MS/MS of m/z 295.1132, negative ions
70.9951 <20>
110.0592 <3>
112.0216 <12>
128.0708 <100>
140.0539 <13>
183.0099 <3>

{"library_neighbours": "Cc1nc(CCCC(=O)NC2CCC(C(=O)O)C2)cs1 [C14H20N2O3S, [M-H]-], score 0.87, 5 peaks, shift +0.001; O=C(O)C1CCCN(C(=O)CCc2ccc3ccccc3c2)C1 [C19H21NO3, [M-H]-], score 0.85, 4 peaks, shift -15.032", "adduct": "[M-H]-", "formula": "C14H20N2O3S", "fragments": "140.0539 C7H10NS-, 128.0708 C6H10NO2-, 112.0216 C5H6NS-, 110.0592 C6H8NO-", "groups": "carboxylic acid, amide, piperidine, thiazole", "smiles": "O=C(CCCc1csc(C)n1)N1CCC(C(=O)O)CC1", "name": "1-[4-(2-methyl-1,3-thiazol-4-yl)butanoyl]piperidine-4-carboxylic acid", "instrument": "Bruker timsTOF Pro 2", "collision_energy": "40 eV", "ccs": "186.1"}
